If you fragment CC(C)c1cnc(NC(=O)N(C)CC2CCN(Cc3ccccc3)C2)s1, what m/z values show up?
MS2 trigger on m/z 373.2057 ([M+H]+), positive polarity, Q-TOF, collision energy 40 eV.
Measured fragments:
big peaks: 169.0436 174.1284 205.1707
mid-size peaks: 91.0544
small peaks: 154.0201 160.1129
CCS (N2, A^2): 189.6
